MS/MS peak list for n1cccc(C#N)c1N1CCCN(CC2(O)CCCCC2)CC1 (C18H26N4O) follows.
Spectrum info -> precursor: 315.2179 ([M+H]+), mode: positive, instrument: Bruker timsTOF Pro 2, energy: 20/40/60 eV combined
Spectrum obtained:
67.0545 (5) C5H7+,
78.0340 (4) C5H4N+,
95.0858 (21) C7H11+,
103.0292 (22) C6H3N2+,
105.0453 (8) C6H5N2+,
130.0416 (8) C7H4N3+,
132.0561 (30) C7H6N3+,
144.0562 (4) C8H6N3+,
146.0718 (13) C8H8N3+,
152.1439 (22) C10H18N+,
158.0715 (11) C9H8N3+,
160.0874 (27) C9H10N3+,
172.0874 (65) C10H10N3+,
186.1030 (8) C11H12N3+,
297.2083 (70) C18H25N4+,
315.2189 (100) C18H27N4O+
Collision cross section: 173.8
